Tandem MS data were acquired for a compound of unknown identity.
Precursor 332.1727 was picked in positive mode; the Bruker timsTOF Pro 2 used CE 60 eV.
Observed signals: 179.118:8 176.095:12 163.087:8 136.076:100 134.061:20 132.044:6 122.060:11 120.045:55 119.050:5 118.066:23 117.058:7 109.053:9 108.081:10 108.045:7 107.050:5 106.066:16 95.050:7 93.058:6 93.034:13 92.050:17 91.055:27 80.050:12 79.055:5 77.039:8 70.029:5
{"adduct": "[M+H]+", "formula": "C16H21N5O3", "name": "4-(2-hydroxyphenyl)-N-[2-(3-methyl-1,2,4-oxadiazol-5-yl)ethyl]piperazine-1-carboxamide", "smiles": "Cc1noc(CCNC(=O)N2CCN(c3ccccc3O)CC2)n1"}
